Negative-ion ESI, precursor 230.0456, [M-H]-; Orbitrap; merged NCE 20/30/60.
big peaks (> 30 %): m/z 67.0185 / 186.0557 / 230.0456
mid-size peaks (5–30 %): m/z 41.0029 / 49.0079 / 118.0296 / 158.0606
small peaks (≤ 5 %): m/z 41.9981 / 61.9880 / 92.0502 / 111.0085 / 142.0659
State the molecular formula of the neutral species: C12H9NO4. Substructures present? carboxylic acid; amide; benzene ring; furan. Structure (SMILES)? O=C(Nc1ccccc1C(=O)O)c1ccco1. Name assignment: 2-(furan-2-amido)benzoic acid.
